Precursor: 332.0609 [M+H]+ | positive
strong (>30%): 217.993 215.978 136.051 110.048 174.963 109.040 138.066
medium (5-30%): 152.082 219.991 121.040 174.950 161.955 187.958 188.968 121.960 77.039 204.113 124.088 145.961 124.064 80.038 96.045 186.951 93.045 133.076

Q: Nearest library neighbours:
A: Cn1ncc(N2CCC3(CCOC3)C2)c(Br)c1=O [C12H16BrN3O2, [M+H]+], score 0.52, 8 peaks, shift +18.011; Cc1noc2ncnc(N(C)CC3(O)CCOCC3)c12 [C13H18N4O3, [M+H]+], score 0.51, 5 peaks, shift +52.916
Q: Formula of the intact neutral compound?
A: C12H18BrN3O3
Q: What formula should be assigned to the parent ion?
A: C12H19BrN3O3+
Q: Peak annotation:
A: 217.993 C6H9BrN3O+; 215.978 C6H7BrN3O+; 136.051 C6H6N3O+; 110.048 C5H6N2O+; 109.040 C5H5N2O+
Q: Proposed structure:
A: C1(O)(CN(C)c2cnn(C)c(=O)c2Br)CCOCC1
Q: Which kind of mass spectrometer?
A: Bruker timsTOF Pro 2
Q: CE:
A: 60 eV
Q: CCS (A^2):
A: 162.1
